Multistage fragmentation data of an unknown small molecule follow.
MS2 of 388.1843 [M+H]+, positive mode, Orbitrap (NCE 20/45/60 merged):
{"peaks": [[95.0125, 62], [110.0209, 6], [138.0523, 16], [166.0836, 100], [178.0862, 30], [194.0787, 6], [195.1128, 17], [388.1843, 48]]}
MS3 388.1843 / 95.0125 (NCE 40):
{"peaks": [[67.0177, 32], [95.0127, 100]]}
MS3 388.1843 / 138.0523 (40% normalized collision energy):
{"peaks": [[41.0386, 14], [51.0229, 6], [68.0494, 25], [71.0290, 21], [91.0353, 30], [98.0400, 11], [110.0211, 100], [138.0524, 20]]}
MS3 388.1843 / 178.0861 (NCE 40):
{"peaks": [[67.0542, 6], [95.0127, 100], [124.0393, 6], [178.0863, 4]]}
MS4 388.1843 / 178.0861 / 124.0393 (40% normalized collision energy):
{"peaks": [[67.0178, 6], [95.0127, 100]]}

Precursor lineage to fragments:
C18H25F3N3O3+, minus C13H22F3N3O gives C5H3O2+
C18H25F3N3O3+, minus C13H18N2O3 gives C5H7F3N+
C18H25F3N3O3+, minus C8H13F3N2O gives C10H12NO2+, minus C4H6 gives C6H6NO2+
{"formula": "C18H24F3N3O3", "smiles": "O=C(NC1CCN(C(=O)c2ccoc2)CC1)C1CCCN(CC(F)(F)F)C1"}
